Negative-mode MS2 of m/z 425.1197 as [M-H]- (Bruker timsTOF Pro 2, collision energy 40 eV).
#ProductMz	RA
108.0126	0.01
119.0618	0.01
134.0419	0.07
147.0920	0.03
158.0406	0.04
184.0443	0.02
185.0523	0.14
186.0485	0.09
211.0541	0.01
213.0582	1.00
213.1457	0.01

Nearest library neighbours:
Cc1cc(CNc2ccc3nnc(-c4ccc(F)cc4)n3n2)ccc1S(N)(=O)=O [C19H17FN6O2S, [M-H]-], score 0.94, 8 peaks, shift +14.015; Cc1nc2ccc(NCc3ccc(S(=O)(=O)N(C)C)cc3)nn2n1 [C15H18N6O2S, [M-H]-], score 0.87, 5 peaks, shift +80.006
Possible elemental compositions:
C20H19FN6O2S (-1.0 ppm), C14H18F4N6O5 (-1.2 ppm), C11H18F3N10O3P (+3.9 ppm); 239 CHNOPSFCl formulas within 10 ppm
Determine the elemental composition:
C20H19FN6O2S
What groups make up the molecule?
sulfonamide; benzene ring; aryl fluoride
Translate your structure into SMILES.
CCNS(=O)(=O)c1ccc(CNc2ccc3nnc(-c4cccc(F)c4)n3n2)cc1
